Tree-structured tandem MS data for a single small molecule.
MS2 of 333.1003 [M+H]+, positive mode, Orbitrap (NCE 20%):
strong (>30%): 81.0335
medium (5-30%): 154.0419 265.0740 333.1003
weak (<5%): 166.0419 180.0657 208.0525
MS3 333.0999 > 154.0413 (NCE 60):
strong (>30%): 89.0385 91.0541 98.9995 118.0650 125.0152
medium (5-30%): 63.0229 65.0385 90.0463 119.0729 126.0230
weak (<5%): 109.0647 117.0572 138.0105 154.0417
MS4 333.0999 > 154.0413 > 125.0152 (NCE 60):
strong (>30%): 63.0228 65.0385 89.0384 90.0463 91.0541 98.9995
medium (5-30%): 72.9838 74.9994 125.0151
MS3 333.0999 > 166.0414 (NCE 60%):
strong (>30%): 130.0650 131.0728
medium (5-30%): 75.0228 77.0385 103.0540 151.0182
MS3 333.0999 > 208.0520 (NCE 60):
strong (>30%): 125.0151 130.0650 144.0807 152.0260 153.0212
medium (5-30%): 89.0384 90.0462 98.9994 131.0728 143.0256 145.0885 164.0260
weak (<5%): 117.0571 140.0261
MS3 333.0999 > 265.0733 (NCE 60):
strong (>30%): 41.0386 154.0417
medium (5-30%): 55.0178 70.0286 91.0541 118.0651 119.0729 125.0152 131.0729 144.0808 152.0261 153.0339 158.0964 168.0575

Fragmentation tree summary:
C17H18ClN2O3+ -(C9H9NO3)-> C8H9ClN+ -(CH3N)-> C7H6Cl+
C17H18ClN2O3+ -(C8H9NO3)-> C9H9ClN+
C17H18ClN2O3+ -(C6H7NO2)-> C11H11ClNO+
C17H18ClN2O3+ -(C4H4O)-> C13H14ClN2O2+
{"formula": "C17H17ClN2O3", "smiles": "O=C(NCc1ccco1)C1CC(=O)N(c2ccc(C)c(Cl)c2)C1"}
